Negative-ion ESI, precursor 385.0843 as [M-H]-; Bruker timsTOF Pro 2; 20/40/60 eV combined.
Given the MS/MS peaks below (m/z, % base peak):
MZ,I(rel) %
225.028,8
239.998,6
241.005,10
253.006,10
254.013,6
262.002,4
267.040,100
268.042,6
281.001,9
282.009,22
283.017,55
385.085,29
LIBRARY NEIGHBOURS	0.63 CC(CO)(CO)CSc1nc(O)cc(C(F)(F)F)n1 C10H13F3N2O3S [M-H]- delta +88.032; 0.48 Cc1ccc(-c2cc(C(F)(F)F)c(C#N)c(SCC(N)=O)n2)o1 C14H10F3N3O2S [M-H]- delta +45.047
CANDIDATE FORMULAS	C17H17F3N2O3S (+1.0 ppm), C14H24ClFN2O3S2 (+3.8 ppm), C9H14ClF3N10O2 (-6.7 ppm), C12H15F5N6OS (-8.4 ppm); 183 CHNOPSFCl formulas within 10 ppm
FORMULA	C17H17F3N2O3S
PRECURSOR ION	C17H16F3N2O3S-
FRAGMENTS	283.017 C12H6F3N2OS-, 282.009 C12H5F3N2OS-, 281.001 C12H4F3N2OS-, 262.002 C12H4F2N2OS-, 241.005 C10H4F3N2S-
SMILES	Cc1ccc(-c2cc(C(F)(F)F)c(C#N)c(SCC(C)(CO)CO)n2)o1
